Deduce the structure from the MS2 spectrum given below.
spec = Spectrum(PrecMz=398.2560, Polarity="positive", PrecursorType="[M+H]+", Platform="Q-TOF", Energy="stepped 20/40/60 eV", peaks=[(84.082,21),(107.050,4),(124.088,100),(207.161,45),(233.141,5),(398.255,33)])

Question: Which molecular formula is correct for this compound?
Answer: C22H31N5O2
Question: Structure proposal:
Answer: N(Cc1ccccc1OC(C)C)C(=O)N1CCCCC1c1nnc2n1CCCC2
